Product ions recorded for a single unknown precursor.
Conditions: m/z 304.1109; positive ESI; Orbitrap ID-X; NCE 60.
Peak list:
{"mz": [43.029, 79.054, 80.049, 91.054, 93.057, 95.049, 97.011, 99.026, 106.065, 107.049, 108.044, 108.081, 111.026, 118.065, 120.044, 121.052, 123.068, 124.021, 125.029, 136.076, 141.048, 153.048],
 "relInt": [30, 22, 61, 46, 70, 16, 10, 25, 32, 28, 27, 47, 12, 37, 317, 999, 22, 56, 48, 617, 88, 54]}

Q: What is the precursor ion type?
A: [M+H]+
Q: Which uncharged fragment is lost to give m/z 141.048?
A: C9H9NO2
Q: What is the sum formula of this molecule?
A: C15H17N3O2S
Q: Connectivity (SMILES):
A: COc1ccccc1NCC(=O)NN=Cc1sccc1C
